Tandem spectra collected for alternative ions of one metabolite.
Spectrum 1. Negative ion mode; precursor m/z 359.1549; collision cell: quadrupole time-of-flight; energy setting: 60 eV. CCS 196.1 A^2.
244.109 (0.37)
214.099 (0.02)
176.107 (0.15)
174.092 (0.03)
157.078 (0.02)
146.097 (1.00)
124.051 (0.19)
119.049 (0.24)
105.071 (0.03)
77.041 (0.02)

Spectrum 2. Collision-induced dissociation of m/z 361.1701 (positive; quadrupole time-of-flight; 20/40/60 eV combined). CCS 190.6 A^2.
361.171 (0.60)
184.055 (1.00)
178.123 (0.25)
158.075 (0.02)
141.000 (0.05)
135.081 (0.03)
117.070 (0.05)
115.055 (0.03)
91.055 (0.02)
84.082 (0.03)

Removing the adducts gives 360.1622 from 359.1549 as [M-H]-, 360.1628 from 361.1701 as [M+H]+.
Which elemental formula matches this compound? C18H24N4O2S. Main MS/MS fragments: from the [M-H]- precursor, 176.107 C11H14NO-; 146.097 C10H12N-; 119.049 C8H7O-. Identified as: N-(5-butyl-1,3,4-thiadiazol-2-yl)-2-methyl-2-phenylmorpholine-4-carboxamide. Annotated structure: CCCCc1nnc(NC(=O)N2CCOC(C)(c3ccccc3)C2)s1.
